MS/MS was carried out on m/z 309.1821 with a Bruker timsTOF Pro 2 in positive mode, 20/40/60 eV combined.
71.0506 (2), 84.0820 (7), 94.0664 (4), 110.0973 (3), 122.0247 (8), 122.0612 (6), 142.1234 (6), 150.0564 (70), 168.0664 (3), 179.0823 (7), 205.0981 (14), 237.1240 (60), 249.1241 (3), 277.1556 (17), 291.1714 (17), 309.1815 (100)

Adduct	[M+H]+
Candidate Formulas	C13H25FN2O5 (+0.2 ppm), C14H29FN2S2 (-2.6 ppm), C16H24N2O4 (+3.9 ppm), C12H26FN4O2P (-9.5 ppm); 23 CHNOPSFCl formulas within 10 ppm
Formula	C16H24N2O4
Fragments	277.1556 C15H21N2O3+, 237.1240 C12H17N2O3+, 150.0564 C8H8NO2+
Rdbe	6
Smiles	COCC1CN(C(=O)c2coc(C3CCC3)n2)CC(C)(C)O1
